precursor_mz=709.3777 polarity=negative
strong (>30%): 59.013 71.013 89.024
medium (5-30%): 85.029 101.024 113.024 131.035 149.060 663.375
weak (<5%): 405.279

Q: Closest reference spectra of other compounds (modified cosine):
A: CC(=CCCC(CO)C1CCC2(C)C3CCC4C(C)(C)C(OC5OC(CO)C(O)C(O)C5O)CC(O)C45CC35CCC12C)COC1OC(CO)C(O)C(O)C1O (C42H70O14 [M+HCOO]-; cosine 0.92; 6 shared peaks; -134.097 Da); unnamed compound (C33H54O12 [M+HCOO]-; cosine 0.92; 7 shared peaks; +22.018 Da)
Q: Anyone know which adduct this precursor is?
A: [M+HCOO]-
Q: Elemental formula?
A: C36H56O11
Q: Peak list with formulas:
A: 89.024 C3H5O3-; 71.013 C3H3O2-; 59.013 C2H3O2-
Q: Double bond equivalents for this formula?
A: 9
Q: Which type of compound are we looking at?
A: Triterpenoids
Q: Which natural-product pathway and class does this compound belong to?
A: Terpenoids; Triterpenoids; Oleanane triterpenoids
Q: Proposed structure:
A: COC(=O)C1(C)CCC2(C(=O)O)CCC3(C)C(=CCC4C5(C)CC(O)C(OC6OCC(O)C(O)C6O)C(C)(CO)C5CCC43C)C2C1
Q: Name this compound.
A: Esculentoside B
Q: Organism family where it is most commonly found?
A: Phytolaccaceae
Q: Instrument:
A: Orbitrap ID-X
Q: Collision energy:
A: 60% (normalized)
